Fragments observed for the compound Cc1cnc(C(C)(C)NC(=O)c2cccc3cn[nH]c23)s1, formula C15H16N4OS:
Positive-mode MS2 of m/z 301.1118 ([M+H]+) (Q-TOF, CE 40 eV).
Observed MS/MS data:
73.0114	9
100.0219	6
117.0461	3
140.0535	100
145.0400	28
